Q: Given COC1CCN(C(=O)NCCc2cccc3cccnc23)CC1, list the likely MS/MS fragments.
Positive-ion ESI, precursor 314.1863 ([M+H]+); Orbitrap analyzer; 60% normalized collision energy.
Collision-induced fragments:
**tall (over 30%)** 156.081 [C11H10N+]
**medium (5 to 30%)** 70.065 [C4H8N+]; 84.081 [C5H10N+]
**short (up to 5%)** 199.087 [C12H11N2O+]
